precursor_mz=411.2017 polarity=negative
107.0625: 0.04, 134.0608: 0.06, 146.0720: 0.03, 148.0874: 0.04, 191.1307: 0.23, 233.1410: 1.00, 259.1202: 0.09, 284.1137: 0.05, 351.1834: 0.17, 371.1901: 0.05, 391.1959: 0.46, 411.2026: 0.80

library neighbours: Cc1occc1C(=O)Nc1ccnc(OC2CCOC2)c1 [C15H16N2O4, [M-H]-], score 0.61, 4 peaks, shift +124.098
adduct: [M-H]-
formula: C20H27F3N4O2
neutral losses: FH (hydrogen fluoride) to 391.1959
smiles: CC(=O)N1CCN(Cc2cccc(NC(=O)C3CCCC(C(F)(F)F)C3)n2)CC1
instrument: Bruker timsTOF Pro 2
collision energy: 40 eV
ccs: 206.8
